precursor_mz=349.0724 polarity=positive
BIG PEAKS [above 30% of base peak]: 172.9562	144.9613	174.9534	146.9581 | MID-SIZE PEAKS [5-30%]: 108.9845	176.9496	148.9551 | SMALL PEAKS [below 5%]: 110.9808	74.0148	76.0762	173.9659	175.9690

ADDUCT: [M+H]+
FORMULA: C14H18Cl2N2O4
PRECURSOR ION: C14H19Cl2N2O4+
SMILES: Clc1ccc(Cl)cc1C(=O)NC(C(=O)NCC(C)O)C(C)O
NAME: 2-[(2,5-dichlorophenyl)formamido]-3-hydroxy-N-[(2S)-2-hydroxypropyl]butanamide
INSTRUMENT: Bruker timsTOF Pro 2
COLLISION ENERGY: 60 eV
CCS: 178.8
